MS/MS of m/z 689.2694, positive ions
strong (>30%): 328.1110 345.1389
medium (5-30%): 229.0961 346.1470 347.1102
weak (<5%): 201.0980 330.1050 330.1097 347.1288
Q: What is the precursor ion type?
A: [2M+H]+
Q: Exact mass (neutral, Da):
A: 344.1307
Q: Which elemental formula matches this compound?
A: C17H20N4O2S
Q: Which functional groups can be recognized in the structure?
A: amide, aniline nitrogen, benzene ring, piperidine, thiazole
Q: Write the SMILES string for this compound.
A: Cc1ncc(C(=O)Nc2ccc(C(N)=O)c(N3CCCCC3)c2)s1
Q: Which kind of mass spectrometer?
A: Bruker timsTOF Pro 2
Q: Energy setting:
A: 20/40/60 eV combined
Q: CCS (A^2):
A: 260.6
